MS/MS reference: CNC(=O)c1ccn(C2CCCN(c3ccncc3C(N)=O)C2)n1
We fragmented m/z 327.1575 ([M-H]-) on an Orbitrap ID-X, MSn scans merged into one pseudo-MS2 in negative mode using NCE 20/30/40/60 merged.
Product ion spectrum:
**Small, up to 5%** 50.0035 / 66.0349 / 94.0658 / 178.0978 / 190.0978 / 327.1567
**Medium, 5 to 30%** 40.0191 / 41.0144 / 65.0144 / 67.0299 / 93.0459 / 124.0514 / 148.0515
**Large, over 30%** 41.9983 / 118.0411 / 136.0512
